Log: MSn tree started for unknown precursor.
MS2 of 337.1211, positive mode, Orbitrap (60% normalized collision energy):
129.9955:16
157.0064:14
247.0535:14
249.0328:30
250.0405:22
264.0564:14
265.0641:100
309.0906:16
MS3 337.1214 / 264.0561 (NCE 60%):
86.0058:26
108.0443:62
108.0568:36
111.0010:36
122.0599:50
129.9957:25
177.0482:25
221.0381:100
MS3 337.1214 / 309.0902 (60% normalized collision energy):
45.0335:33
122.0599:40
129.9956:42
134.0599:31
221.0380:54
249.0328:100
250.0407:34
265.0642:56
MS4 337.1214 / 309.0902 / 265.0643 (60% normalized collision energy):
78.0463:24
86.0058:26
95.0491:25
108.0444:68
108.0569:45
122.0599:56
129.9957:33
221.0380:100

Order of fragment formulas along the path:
C16H21N2O4S+, minus C4H9O gives C12H12N2O3S+
C16H21N2O4S+, minus C2H4 gives C14H17N2O4S+, minus C2H4O gives C12H13N2O3S+
Q: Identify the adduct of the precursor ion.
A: [M+H]+
Q: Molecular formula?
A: C16H20N2O4S
Q: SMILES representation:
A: CCOC(=O)c1sc(=Nc2ccc(OC)cc2)n(CCO)c1C
